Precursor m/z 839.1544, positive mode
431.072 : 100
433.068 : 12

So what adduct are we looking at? [2M+Na]+
Empirical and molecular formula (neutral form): C18H20N2O5S2
MS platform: Bruker timsTOF Pro 2
Which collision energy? 20 eV
Collision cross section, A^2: 282.2
